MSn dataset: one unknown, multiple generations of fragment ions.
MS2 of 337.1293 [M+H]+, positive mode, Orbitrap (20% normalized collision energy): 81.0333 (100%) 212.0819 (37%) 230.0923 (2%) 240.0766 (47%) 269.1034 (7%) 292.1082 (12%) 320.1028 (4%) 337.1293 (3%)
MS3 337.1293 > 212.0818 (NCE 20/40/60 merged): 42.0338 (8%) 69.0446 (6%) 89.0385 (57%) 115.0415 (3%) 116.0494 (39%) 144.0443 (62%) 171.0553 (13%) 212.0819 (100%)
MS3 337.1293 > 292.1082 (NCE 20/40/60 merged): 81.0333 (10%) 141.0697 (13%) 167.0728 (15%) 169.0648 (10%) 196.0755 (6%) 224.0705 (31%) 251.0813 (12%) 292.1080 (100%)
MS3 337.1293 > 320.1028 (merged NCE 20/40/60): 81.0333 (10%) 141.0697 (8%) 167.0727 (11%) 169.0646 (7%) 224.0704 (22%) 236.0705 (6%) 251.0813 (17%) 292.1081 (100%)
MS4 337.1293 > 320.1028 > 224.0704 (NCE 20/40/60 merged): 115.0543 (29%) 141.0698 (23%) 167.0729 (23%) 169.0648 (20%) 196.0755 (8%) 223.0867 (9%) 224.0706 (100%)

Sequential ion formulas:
C18H17N4O3+ -(C6H7NO2)-> C12H10N3O+
C18H17N4O3+ -(CH3NO)-> C17H14N3O2+
C18H17N4O3+ -(H3N)-> C18H14N3O3+
State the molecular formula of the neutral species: C18H16N4O3
Report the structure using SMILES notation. Cc1nnc(-c2cc3ccccc3n2CC(=O)NCc2ccco2)o1
